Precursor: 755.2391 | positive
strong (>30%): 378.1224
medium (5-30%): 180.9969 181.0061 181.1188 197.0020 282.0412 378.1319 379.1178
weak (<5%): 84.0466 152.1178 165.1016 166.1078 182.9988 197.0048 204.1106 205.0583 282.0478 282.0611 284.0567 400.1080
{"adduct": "[2M+H]+", "neutral_mass": "377.1158", "formula": "C16H19N5O4S", "precursor_ion": "C32H39N10O8S2+", "groups": "sulfonamide, benzene ring, imidazole, pyrazole", "smiles": "CCn1cc(C2OCCC2NS(=O)(=O)c2ccc3[nH]c(=O)[nH]c3c2)cn1", "instrument": "Bruker timsTOF Pro 2", "collision_energy": "stepped 20/40/60 eV"}
